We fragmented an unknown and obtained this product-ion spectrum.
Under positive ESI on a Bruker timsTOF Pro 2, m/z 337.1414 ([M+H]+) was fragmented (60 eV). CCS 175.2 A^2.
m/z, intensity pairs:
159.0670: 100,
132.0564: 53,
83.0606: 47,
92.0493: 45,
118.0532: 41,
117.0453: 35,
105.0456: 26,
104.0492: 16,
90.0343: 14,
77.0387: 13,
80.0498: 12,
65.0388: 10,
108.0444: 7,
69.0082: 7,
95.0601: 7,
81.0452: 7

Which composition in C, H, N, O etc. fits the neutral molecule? C17H16N6O2. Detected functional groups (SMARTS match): benzene ring; pyrazole. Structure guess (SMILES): c1ccc2c(-c3noc(CCCc4nc(C5CC5)no4)n3)n[nH]c2c1.
